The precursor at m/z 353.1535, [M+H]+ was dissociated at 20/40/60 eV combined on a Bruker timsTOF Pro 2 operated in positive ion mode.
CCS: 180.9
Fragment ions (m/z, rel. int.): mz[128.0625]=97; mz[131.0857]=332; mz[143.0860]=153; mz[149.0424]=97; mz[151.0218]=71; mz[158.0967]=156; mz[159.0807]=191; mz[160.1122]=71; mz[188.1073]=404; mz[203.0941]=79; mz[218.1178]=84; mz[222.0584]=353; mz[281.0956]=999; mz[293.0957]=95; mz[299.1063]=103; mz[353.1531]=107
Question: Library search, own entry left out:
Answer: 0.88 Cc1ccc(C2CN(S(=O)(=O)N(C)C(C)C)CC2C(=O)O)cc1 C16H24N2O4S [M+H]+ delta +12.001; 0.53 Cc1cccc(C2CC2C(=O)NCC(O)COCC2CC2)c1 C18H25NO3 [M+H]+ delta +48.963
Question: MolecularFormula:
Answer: C17H24N2O4S
Question: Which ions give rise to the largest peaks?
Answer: 299.1063 C13H19N2O4S+; 281.0956 C13H17N2O3S+; 222.0584 C11H12NO2S+; 188.1073 C12H14NO+; 159.0807 C11H11O+; 158.0967 C11H12N+; 143.0860 C11H11+; 131.0857 C10H11+
Question: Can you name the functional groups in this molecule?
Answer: carboxylic acid; sulfonamide; benzene ring; pyrrolidine
Question: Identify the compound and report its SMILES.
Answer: Cc1cccc(C2CN(S(=O)(=O)N(C)CC3CC3)CC2C(=O)O)c1
